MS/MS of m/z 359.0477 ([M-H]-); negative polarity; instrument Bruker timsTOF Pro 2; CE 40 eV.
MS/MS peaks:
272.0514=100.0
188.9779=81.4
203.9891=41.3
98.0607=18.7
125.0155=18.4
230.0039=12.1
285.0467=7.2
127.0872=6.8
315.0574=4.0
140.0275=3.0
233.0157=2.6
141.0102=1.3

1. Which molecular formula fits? C14H17ClN2O5S
2. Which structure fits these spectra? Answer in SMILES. N1(S(=O)(=O)c2cc(C(=O)O)cc(Cl)c2C)CCCC(C(N)=O)C1
